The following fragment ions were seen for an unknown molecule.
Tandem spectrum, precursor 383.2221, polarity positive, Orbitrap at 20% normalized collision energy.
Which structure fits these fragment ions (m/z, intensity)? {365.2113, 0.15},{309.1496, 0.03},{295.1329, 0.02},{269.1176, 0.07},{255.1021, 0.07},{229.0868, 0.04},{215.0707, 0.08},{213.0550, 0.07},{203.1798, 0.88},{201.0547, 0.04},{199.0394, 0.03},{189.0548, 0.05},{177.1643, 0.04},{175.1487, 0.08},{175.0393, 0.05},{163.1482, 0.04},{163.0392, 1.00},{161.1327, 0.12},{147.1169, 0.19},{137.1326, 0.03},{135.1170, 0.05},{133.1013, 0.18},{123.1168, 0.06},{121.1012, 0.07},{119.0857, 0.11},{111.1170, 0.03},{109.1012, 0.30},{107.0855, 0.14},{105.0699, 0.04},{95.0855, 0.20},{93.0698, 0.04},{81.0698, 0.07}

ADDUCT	[M+H]+
FORMULA	C24H30O4
CLASS	Phenylpropanoids and polyketides > Coumarins and derivatives
SMILES	C=C1CCC2C(C)(C)C(O)CCC2(C)C1COc1ccc2ccc(=O)oc2c1
NAME	Gummosin
REPORTED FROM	Ferula assa-foetida, Ferula kokanica, Ferula sinaica, Ferula persica and others
